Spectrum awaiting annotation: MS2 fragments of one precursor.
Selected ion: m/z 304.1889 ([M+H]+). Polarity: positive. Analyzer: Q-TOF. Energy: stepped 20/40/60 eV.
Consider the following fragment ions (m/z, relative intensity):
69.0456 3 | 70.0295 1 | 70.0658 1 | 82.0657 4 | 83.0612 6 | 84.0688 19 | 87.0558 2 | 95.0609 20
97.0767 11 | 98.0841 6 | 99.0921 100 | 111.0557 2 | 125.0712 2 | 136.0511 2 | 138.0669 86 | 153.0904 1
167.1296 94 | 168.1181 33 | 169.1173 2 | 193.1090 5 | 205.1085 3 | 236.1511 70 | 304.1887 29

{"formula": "C14H21N7O", "smiles": "N1(C(=O)NCCn2cccn2)CCN(C)C(c2ncc[nH]2)C1"}
